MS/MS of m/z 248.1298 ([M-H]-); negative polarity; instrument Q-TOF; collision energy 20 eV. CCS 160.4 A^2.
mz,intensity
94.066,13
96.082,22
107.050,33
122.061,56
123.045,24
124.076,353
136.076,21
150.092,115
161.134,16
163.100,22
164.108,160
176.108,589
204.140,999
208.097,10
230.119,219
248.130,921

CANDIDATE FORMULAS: C14H19NO3 (+2.3 ppm), C9H20ClN5O (+5.8 ppm), C12H16FN5 (-7.6 ppm); 8 CHNOPSFCl formulas within 10 ppm
FORMULA: C14H19NO3
SMILES: C=C1CC(C)(C(=O)NC2CC2C2CC2C(=O)O)C1
